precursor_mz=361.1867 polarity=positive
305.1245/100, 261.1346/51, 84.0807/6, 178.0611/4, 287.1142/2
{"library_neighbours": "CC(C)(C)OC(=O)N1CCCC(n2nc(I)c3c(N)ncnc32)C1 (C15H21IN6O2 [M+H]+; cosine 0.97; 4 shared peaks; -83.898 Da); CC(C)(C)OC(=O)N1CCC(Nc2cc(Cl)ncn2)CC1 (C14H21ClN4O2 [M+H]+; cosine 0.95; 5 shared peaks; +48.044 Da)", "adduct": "[M+H]+", "formula": "C18H24N4O4", "precursor_ion": "C18H25N4O4+", "fragments": "305.1245 C14H17N4O4+; 261.1346 C13H17N4O2+; 178.0611 C8H8N3O2+; 84.0807 C5H10N+", "class": "Piperidinecarboxylic acids and derivatives", "smiles": "CC(C)(C)OC(=O)N1CCC(OCc2nc(-c3ccncc3)no2)CC1", "instrument": "Orbitrap ID-X", "collision_energy": "NCE 15"}
